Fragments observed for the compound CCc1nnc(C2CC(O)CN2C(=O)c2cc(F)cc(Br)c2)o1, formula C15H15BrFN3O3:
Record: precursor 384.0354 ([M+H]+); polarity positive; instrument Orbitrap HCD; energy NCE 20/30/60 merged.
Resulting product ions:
68.049(8), 112.032(10), 190.950(6), 200.934(100), 267.977(5), 285.987(24), 298.983(7), 384.035(12)
